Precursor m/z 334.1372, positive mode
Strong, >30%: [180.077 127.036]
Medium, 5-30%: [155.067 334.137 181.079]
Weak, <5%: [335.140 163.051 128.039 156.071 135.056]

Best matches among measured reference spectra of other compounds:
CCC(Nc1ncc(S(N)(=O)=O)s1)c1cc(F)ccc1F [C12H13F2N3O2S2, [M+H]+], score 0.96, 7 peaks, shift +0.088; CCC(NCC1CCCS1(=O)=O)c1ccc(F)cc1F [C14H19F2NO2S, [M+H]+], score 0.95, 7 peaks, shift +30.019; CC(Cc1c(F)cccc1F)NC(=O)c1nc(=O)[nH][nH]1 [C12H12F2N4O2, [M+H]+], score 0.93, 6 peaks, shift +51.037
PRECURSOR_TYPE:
[M+H]+
Which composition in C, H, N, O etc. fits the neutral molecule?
C17H17F2N3O2
Formula, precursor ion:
C17H18F2N3O2+
For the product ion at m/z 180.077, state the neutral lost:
C9H8F2
Q: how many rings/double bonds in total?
10
What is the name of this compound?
2-cyclopropyl-N-[1-(2,5-difluorophenyl)propyl]-6-oxo-1,6-dihydropyrimidine-4-carboxamide
Give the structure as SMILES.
CCC(NC(=O)c1cc(=O)[nH]c(C2CC2)n1)c1cc(F)ccc1F
Instrument:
Bruker timsTOF Pro 2
CE:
20 eV
Collision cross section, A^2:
185.2
